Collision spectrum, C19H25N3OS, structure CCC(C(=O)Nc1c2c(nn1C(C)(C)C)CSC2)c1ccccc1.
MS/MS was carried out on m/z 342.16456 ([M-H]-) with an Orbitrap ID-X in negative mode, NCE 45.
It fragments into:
<peaks>
(117.07026) 6 C9H9-
(140.02797) 100 C5H6N3S-
(166.00711) 15 C6H4N3OS-
(196.09030) 4 C9H14N3S-
(286.10098) 36 C15H16N3OS-
(342.16342) 36 C19H24N3OS-
</peaks>
